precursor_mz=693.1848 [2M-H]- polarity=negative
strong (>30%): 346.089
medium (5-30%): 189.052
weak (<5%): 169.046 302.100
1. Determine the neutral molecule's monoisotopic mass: 347.0969
2. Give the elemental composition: C18H15F2NO4
3. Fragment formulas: 346.089 C18H14F2NO4-, 189.052 C12H7F2-
4. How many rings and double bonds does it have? 11
5. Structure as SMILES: O=C(O)C1CN(C(=O)c2ccc(-c3ccc(F)cc3)cc2F)CCO1
6. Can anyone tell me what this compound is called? 4-{3,4'-difluoro-[1,1'-biphenyl]-4-carbonyl}morpholine-2-carboxylic acid
7. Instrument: Bruker timsTOF Pro 2
8. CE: stepped 20/40/60 eV
9. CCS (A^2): 259.7
